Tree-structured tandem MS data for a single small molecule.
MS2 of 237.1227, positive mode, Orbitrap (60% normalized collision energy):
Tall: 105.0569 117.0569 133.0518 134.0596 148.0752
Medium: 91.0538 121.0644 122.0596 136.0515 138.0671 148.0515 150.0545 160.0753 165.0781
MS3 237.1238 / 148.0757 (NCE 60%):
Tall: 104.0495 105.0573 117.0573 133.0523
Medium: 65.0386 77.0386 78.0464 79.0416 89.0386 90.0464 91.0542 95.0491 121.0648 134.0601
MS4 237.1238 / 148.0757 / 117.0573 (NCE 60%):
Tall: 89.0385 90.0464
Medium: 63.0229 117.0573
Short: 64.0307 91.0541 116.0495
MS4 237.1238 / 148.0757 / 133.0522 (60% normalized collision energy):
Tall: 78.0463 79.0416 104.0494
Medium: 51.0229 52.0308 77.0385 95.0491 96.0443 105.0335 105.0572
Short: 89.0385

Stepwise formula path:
C12H17N2O3+, minus C3H7NO2 gives C9H10NO+, minus CH3O gives C8H7N+
C12H17N2O3+, minus C3H7NO2 gives C9H10NO+, minus CH3 gives C8H7NO+
{"adduct": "[M+H-H2O]+", "formula": "C12H18N2O4", "smiles": "COc1ccc(OC)c(C(O)CNC(=O)CN)c1", "name": "midodrine"}
